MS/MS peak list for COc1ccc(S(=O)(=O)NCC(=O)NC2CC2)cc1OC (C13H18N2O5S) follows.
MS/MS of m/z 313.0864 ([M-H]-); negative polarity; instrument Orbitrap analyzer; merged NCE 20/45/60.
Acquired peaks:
- 63.962,"44" = O2S-
- 79.957,"32" = O3S-
- 111.056,"52" = C5H7N2O-
- 122.024,"55"
- 122.037,"57" = C7H6O2-
- 123.008,"90"
- 123.032,"31"
- 123.044,"61" = C7H7O2-
- 137.047,"44"
- 138.031,"209"
- 139.039,"40"
- 185.998,"208" = C7H6O4S-
- 186.993,"29"
- 187.006,"51" = C7H7O4S-
- 201.009,"45" = C7H7NO4S-
- 201.022,"170" = C8H9O4S-
- 202.017,"76" = C7H8NO4S-
- 214.017,"90" = C8H8NO4S-
- 216.033,"95" = C8H10NO4S-
- 313.085,"999" = C13H17N2O5S-
